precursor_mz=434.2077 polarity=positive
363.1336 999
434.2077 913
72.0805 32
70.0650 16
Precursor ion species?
[M+H]+
What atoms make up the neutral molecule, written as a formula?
C25H27N3O4
Identify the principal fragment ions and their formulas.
363.1336 C21H19N2O4+; 72.0805 C4H10N+
What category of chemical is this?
Alkaloids and derivatives / Camptothecins
Top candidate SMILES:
CCC1(O)C(=O)OCc2c1cc1n(c2=O)Cc2c-1nc1ccccc1c2CCNC(C)C
Name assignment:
Belotecan
MS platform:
Orbitrap ID-X
Collision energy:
20% (normalized)
